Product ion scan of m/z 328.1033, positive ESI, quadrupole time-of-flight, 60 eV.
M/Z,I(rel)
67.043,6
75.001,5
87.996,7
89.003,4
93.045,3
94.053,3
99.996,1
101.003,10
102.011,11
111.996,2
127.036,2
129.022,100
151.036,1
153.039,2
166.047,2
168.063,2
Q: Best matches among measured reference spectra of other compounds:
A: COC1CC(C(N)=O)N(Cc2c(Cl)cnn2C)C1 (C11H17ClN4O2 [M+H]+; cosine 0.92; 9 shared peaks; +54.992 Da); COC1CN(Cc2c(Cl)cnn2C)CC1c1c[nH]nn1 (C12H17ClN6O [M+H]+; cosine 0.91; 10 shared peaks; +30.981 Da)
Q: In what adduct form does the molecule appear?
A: [M+H]+
Q: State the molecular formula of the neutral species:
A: C15H16ClF2N3O
Q: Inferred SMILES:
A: Fc1ccc(C2CN(Cc3nn(C)cc3Cl)CCO2)c(F)c1
Q: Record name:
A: 4-[(4-chloro-1-methyl-1H-pyrazol-3-yl)methyl]-2-(2,4-difluorophenyl)morpholine
